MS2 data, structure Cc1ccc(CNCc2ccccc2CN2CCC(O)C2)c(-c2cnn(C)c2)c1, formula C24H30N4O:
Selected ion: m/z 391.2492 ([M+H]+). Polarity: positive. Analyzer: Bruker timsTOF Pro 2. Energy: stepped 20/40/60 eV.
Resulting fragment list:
391.250;56
304.182;9
190.123;100
185.108;90
170.084;21
169.077;35
168.081;8
158.097;21
157.089;10
156.080;3
155.061;3
144.081;21
143.074;4
129.070;5
117.070;16
115.055;4
105.070;44
